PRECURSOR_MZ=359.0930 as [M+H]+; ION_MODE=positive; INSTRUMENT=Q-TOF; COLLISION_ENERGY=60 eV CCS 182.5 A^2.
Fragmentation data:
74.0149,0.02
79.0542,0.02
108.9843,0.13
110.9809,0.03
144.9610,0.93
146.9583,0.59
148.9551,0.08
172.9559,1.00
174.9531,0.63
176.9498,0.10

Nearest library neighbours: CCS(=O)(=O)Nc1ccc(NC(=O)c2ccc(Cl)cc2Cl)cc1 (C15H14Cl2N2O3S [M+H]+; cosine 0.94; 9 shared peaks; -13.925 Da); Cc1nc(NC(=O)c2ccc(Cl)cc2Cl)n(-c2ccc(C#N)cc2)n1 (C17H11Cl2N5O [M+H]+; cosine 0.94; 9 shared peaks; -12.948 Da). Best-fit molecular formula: C16H20Cl2N2O3. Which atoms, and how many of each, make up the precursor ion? C16H21Cl2N2O3+. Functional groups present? carboxylic acid; amide; tertiary amine; benzene ring; aryl chloride. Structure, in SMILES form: CN(CC(=O)O)C1CCCN(C(=O)c2ccc(Cl)c(Cl)c2)CC1.
